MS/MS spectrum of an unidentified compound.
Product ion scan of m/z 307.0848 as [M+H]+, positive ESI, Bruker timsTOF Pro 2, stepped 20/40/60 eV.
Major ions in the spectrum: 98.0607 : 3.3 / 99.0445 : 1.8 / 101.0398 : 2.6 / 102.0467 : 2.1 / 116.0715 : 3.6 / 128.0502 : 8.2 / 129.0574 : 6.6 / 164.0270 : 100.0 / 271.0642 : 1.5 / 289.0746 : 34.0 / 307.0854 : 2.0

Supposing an [M+H]+ ion, M works out to 307.0848 - 1.0073 = 306.0775 Da.
Taking C15H15ClN2O3 from the 68 candidates at 10 ppm (+1.3 ppm error, RDBE 9).
Taking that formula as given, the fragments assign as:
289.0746 C15H14ClN2O2+, loss of water (H2O)
164.0270 C9H7ClN+, loss of C6H9NO3
129.0574 C9H7N+, loss of C6H9ClNO3
128.0502 C9H6N+, loss of C6H10ClNO3
116.0715 C5H10NO2+, loss of C10H6ClNO
98.0607 C5H8NO+, loss of C10H8ClNO2
Structural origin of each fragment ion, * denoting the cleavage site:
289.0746 *C(=O)C1(CNC(=O)Cc2c[nH]c3ccc(Cl)cc23)CC1
164.0270 *Cc1c[nH]c2ccc(Cl)cc12
129.0574 *Cc1c[nH]c2ccc(*)cc12
128.0502 *Cc1c[nH]c2ccc(*)cc12
Our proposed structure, O=C(Cc1c[nH]c2ccc(Cl)cc12)NCC1(C(=O)O)CC1, matches the formula C15H15ClN2O3.
